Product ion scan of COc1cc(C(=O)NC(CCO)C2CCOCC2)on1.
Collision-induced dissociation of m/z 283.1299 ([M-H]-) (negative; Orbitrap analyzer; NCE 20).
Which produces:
> 30 %	65.9980	139.0759
5–30 %	41.9981	44.0137	98.0242	140.0711	184.0973	283.1294
